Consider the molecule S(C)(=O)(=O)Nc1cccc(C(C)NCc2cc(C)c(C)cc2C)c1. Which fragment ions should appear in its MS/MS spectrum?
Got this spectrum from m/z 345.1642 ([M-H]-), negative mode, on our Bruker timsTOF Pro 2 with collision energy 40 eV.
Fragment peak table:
76.9708 296 CHO2S-
92.0509 84 C6H6N-
118.0666 43 C8H8N-
119.0605 32
133.0774 150 C8H9N2-
147.0929 98 C9H11N2-
196.0438 538 C9H10NO2S-
197.0423 999
198.0588 38 C9H12NO2S-
211.0558 21
213.0674 30
251.1546 46 C17H19N2-
267.1852 47 C18H23N2-
345.1660 528 C19H25N2O2S-
